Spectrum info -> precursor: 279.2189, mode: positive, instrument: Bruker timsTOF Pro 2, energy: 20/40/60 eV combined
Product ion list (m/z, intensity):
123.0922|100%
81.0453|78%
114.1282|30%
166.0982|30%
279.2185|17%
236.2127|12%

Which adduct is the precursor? [M+H]+
Neutral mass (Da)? 278.2107
Can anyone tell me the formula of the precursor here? C15H27N4O+
Which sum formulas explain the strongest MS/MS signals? 123.0922 C7H11N2+; 114.1282 C7H16N+; 81.0453 C4H5N2+
Identify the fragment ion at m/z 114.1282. C7H16N+
Determine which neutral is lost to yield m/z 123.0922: C8H16N2O
Identify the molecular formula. C15H26N4O
Calc. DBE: 5
Structural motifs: urea; pyrazole
Give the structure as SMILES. CCC1(CC)CN(C(=O)NCc2ccn(C(C)C)n2)C1
